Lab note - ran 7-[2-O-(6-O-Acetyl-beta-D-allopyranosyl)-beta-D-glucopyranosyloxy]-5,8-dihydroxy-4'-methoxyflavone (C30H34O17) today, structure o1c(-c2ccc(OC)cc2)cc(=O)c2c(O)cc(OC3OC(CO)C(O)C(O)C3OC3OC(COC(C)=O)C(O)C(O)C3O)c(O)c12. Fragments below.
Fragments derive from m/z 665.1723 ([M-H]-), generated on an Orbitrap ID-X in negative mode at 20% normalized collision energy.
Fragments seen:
59.014,3.1 <C2H3O2->; 73.029,4.6 <C3H5O2->; 101.024,5.6 <C4H5O3->; 299.054,100.0 <C16H11O6->; 665.170,17.8 <C30H33O17->
